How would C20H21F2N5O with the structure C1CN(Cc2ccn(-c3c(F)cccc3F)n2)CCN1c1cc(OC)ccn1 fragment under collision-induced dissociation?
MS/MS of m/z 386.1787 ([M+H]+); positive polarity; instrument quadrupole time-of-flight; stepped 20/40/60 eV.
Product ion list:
strong (>30%): 151.087 [C8H11N2O+] 386.179 [C20H22F2N5O+] 193.058 [C10H7F2N2+]
medium (5-30%): 177.103 [C10H13N2O+] 108.045 [C6H6NO+] 140.031 153.039
weak (<5%): 108.069
